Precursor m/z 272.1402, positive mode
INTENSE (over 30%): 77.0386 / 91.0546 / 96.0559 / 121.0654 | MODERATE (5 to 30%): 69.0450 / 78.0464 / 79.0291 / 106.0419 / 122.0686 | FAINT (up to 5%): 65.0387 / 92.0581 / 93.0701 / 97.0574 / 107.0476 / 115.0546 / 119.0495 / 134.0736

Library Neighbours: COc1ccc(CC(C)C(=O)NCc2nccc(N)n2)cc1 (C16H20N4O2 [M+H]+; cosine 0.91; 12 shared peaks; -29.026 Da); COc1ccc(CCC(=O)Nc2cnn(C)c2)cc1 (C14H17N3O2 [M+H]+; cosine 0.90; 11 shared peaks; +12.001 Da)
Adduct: [M+H]+
Neutral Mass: 271.1321
Candidate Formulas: C12H18FN3O3 (-1.1 ppm), C15H17N3O2 (+3.1 ppm), C9H19F2N3O4 (-5.3 ppm), C10H17F4N3O (+7.9 ppm), C8H14FN9O (+8.8 ppm); 18 CHNOPSFCl formulas within 10 ppm
Formula: C15H17N3O2
Diagnostic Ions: 121.0654 = methoxybenzyl, 91.0546 = benzyl/tropylium, 77.0386 = phenyl
Smiles: COc1ccc(CC(C)C(=O)Nc2cnccn2)cc1
Instrument: Bruker timsTOF Pro 2
Collision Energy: 60 eV
Ccs: 157.7
